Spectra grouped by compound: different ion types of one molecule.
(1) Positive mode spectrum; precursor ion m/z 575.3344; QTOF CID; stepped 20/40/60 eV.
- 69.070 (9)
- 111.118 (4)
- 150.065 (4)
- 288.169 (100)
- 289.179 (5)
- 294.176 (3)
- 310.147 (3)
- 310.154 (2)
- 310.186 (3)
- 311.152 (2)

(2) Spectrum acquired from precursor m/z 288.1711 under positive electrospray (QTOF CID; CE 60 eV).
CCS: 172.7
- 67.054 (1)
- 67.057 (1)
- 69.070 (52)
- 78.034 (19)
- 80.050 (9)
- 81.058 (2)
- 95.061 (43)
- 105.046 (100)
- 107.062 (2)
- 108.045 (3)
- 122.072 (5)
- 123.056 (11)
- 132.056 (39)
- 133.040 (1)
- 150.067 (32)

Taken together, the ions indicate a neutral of 287.1636 from 575.3344 as [2M+H]+, 287.1638 from 288.1711 as [M+H]+.
Formula: C16H21N3O2
Fragments: from the [M+H]+ precursor, 150.067 C7H8N3O+; 132.056 C7H6N3+; 105.046 C6H5N2+; 95.061 C5H7N2+; 69.070 C5H9+
Smiles: Cc1ccc(-c2noc(C3CCC(C)(C)CC3)n2)c(=O)[nH]1
